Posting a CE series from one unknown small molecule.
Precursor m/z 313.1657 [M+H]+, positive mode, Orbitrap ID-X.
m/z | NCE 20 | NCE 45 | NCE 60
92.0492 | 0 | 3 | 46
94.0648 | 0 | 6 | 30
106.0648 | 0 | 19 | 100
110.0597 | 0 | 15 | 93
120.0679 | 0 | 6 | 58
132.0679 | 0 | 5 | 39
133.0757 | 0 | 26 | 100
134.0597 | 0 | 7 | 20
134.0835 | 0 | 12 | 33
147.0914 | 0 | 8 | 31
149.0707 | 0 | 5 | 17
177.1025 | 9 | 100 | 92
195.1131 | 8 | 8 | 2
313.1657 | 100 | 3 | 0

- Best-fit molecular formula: C17H20N4O2
- Resolved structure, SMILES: Cc1cccc(C(=O)NCc2cccc(N3CCOCC3)n2)n1
